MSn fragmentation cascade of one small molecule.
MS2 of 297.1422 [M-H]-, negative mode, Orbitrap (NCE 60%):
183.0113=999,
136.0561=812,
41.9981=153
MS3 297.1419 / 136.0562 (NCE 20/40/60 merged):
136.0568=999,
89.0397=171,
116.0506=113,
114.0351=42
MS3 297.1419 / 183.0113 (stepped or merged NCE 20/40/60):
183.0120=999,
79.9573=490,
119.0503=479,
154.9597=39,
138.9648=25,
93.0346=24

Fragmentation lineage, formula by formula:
C15H19F2N2O2-, minus C7H12FNO2 gives C8H7FN-
{"formula": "C15H20F2N2O2", "smiles": "CC1(C)OCCC1NC(=O)NCc1ccc(C(F)F)cc1"}
